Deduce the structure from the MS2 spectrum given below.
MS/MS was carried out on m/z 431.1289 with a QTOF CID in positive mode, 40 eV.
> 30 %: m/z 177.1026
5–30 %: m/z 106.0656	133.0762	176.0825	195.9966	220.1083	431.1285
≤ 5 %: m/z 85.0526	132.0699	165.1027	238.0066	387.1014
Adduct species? [M+H]+
Elemental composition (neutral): C21H20ClFN4O3
Suggested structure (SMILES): Cc1onc(-c2c(F)cccc2Cl)c1C(=O)NCc1ccc(N2CCOCC2)nc1
What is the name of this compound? 3-(2-chloro-6-fluorophenyl)-5-methyl-N-{[6-(morpholin-4-yl)pyridin-3-yl]methyl}-1,2-oxazole-4-carboxamide
